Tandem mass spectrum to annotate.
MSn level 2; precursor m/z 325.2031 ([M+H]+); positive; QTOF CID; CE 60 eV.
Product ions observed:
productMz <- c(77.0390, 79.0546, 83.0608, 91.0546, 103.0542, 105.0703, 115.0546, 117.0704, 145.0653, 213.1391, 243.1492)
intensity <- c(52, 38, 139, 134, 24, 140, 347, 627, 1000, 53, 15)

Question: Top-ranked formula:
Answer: C19H24N4O
Question: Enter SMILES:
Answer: CN1CCN(C(=O)c2ccc3c(c2)CCC3)CC1c1nccn1C
Question: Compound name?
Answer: 4-(2,3-dihydro-1H-indene-5-carbonyl)-1-methyl-2-(1-methyl-1H-imidazol-2-yl)piperazine
